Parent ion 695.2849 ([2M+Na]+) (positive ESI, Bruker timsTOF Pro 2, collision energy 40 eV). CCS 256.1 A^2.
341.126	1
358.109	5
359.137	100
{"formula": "C20H20N2O3"}
